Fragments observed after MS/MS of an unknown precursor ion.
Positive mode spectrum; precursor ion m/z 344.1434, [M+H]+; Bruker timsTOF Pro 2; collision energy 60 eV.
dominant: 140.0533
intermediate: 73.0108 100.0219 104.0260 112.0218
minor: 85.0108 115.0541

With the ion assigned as [M+H]+, the free molecule has mass 344.1434 - 1.0073 = 343.1361.
formula_candidates=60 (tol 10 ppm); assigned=C18H21N3O2S; error=+2.0 ppm; rdbe=10
Fragment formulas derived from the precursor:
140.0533 C7H10NS+, loss of C11H12N2O2
100.0219 C4H6NS+, loss of C14H16N2O2
For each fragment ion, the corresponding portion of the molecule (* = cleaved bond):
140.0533 *C(C)(C)c1ncc(C)s1
100.0219 *c1ncc(C)s1
The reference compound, Cc1cnc(C(C)(C)NC(=O)c2ccc(C(=O)NC3CC3)cc2)s1, has the formula C18H21N3O2S.
